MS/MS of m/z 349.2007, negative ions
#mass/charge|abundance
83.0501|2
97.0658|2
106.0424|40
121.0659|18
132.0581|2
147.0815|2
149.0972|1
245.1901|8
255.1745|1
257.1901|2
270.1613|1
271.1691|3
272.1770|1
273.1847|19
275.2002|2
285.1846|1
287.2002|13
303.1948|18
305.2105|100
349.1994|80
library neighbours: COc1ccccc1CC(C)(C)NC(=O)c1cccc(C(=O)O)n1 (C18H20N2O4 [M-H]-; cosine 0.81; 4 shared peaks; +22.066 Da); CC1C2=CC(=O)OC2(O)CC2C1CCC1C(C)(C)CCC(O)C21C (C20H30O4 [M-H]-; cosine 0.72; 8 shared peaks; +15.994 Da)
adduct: [M-H]-
formula: C20H30O5
groups: lactone; alcohol
smiles: CC1C2=CC(=O)OC2(O)CC2C1C(O)CC1C(C)(CO)CCCC21C
instrument: Orbitrap ID-X, MSn scans merged into one pseudo-MS2
collision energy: merged NCE 20/40/45/60
